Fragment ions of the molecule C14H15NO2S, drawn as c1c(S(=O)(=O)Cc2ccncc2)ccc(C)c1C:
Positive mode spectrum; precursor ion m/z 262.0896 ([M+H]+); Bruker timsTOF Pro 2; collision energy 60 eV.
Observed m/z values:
65.039 3
66.047 4
67.042 7
78.034 2 C5H4N+
80.050 3 C5H6N+
92.050 30 C6H6N+
93.058 100 C6H7N+
Ion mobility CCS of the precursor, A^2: 166.0
